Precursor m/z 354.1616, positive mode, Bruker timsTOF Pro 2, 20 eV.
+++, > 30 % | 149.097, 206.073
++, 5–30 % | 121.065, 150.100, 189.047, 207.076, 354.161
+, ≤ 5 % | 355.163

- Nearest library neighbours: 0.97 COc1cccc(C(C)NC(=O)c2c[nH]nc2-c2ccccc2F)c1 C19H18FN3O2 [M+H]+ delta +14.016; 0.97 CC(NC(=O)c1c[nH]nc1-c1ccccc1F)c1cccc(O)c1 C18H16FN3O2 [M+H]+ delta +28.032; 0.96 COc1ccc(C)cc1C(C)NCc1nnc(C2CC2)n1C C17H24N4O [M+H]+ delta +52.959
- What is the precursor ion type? [M+H]+
- Neutral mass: 353.1540
- Which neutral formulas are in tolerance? C20H20FN3O2 (+1.0 ppm), C12H21F6N3O2 (+1.5 ppm), C12H19N9O4 (-4.7 ppm), C16H16FN9 (+8.6 ppm), C10H23F4N5O2S (+9.8 ppm); 55 CHNOPSFCl formulas within 10 ppm
- Formula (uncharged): C20H20FN3O2
- MS2 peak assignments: 206.073 C10H9FN3O+; 149.097 C10H13O+; 121.065 C8H9O+
- Single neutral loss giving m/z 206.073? C10H12O
- SMILES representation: CCOc1cccc(C(C)NC(=O)c2c[nH]nc2-c2ccccc2F)c1
- Compound: N-[1-(3-ethoxyphenyl)ethyl]-3-(2-fluorophenyl)-1H-pyrazole-4-carboxamide
